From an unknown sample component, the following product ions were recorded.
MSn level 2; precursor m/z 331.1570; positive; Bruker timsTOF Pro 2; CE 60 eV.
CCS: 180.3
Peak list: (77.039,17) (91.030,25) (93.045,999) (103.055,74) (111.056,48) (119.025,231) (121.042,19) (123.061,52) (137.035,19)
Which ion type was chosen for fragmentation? [M+H]+
Based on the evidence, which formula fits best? C17H19FN4O2
Structure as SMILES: CC(NC(=O)Nc1ccnc(C(=O)N(C)C)c1)c1ccc(F)cc1
